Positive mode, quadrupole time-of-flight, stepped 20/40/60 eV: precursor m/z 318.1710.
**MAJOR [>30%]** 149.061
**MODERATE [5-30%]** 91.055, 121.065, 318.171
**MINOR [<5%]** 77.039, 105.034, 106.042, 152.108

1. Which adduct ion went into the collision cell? [M+H]+
2. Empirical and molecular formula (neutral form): C18H23NO4
3. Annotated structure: COc1cc(C(=O)N2CCC(C(=O)O)C3CCCC32)ccc1C
